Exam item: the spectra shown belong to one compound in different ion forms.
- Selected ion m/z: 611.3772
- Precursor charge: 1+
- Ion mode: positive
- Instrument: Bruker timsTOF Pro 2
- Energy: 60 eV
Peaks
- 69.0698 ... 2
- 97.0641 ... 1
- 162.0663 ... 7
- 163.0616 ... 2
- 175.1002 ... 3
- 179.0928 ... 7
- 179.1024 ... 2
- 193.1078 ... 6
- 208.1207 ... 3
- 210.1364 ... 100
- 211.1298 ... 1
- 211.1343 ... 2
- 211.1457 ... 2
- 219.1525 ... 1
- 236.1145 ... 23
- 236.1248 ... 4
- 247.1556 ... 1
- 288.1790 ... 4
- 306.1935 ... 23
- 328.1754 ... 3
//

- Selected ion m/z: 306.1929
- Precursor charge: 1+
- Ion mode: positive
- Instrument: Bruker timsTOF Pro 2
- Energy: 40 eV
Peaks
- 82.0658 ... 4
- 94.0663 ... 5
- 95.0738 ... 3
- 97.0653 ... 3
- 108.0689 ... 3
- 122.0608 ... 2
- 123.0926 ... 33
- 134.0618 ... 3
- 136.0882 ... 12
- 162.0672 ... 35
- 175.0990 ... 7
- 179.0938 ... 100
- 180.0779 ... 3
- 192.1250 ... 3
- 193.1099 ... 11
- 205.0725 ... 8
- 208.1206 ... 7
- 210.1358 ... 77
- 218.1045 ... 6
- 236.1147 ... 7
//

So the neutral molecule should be 305.1850 from 611.3772 as [2M+H]+; 305.1856 from 306.1929 as [M+H]+.
Question: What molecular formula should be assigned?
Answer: C15H23N5O2
Question: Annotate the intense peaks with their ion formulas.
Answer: from the [M+H]+ precursor, 210.1358 C9H16N5O+, 193.1099 C9H13N4O+, 179.0938 C8H11N4O+, 162.0672 C8H8N3O+, 136.0882 C7H10N3+
Question: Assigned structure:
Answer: c1(C2CCN(C(=O)CC3CC3C)CC2)n[nH]c(C(=O)NC)n1
